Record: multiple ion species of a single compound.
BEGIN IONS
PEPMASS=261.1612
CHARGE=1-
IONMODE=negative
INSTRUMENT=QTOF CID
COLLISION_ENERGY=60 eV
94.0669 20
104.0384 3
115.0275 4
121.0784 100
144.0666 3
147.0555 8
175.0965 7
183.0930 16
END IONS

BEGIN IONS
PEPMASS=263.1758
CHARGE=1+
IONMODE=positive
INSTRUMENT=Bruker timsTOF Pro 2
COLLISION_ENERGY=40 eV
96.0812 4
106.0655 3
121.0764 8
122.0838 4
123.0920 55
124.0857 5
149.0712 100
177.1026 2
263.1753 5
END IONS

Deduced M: 262.1685 from 261.1612 as [M-H]-, 262.1685 from 263.1758 as [M+H]+.
1. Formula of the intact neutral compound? C15H22N2O2
2. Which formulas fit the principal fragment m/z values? from the [M+H]+ precursor, 149.0712 C8H9N2O+; 123.0920 C7H11N2+; 122.0838 C7H10N2+; 121.0764 C7H9N2+; 96.0812 C6H10N+
3. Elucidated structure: O1CCCC(C(=O)Nc2ccc(C)nc2C)C1CC
